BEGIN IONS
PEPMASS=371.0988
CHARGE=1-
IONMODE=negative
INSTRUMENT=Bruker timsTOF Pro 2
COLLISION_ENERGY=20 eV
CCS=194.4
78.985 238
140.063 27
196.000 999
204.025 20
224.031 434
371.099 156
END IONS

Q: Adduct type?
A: [M-H]-
Q: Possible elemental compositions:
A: C11H25N4O4PS2 (+1.6 ppm), C15H18F2N4O3S (-1.9 ppm), C10H21F4N2O6P (-3.4 ppm), C14H23ClF2N2O3S (-6.8 ppm), C14H21Cl2F3N4 (-9.3 ppm); 132 CHNOPSFCl formulas within 10 ppm
Q: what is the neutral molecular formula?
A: C15H18F2N4O3S
Q: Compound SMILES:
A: C(F)(F)c1nn(C(C)C(=O)Nc2ccc(C)cc2C)nc1S(C)(=O)=O
